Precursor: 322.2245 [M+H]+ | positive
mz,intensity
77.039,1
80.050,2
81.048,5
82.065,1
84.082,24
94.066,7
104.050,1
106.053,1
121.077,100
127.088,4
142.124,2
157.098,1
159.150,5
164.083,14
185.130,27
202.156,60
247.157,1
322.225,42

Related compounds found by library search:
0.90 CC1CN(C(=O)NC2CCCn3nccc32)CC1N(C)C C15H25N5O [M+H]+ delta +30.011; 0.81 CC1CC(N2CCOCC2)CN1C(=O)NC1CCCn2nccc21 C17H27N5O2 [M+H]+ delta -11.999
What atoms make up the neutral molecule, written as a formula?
C16H27N5O2
Structural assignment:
CC1C(N(C)CCO)CCN1C(=O)NC1CCCn2nccc21
Which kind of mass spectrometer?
Bruker timsTOF Pro 2
Which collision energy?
stepped 20/40/60 eV
Collision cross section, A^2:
179.2
